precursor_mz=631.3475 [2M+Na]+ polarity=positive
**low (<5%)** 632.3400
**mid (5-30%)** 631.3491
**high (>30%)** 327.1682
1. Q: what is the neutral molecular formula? C17H24N2O3
2. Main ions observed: 327.1682 C17H24N2NaO3+
3. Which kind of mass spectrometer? Bruker timsTOF Pro 2
4. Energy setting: 20 eV
5. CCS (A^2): 245.5
